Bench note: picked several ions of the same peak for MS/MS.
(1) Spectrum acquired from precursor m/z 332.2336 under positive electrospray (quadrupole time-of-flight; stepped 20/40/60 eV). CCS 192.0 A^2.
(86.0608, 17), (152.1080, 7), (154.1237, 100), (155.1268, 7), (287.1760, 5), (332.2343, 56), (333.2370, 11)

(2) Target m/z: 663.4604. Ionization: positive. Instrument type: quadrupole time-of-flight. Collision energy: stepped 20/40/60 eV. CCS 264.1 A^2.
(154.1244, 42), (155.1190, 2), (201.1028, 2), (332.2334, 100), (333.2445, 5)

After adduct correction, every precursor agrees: 331.2263 from 332.2336 as [M+H]+; 331.2266 from 663.4604 as [2M+H]+.
{"formula": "C19H29N3O2", "fragments": "from the [2M+H]+ precursor, 332.2334 C19H30N3O2+; 154.1244 C9H16NO+", "smiles": "CN(C)Cc1cccc(NC(=O)C2COCCN2CC2CCC2)c1", "name": "4-(cyclobutylmethyl)-N-{3-[(dimethylamino)methyl]phenyl}morpholine-3-carboxamide"}
